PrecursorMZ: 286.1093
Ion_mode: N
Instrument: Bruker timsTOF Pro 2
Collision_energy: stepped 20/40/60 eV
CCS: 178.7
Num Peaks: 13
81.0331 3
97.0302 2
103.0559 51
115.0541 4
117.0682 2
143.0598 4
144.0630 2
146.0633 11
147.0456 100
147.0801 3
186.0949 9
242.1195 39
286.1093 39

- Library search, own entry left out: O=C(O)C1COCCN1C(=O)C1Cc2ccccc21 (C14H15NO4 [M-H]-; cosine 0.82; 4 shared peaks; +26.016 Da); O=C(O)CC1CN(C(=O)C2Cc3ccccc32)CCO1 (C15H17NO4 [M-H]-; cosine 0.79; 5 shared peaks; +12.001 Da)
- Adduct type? [M-H]-
- Which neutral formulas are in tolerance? C9H17N7O2S (+0.5 ppm), C9H14F5N5 (-1.3 ppm), C16H17NO4 (+2.9 ppm), C14H14FN5O (-5.8 ppm), C16H18ClN3 (-8.2 ppm); 30 CHNOPSFCl formulas within 10 ppm
- Give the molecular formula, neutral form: C16H17NO4
- Structure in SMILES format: O=C(CC1OC(=O)c2ccccc21)NC1COC2(CC2)C1
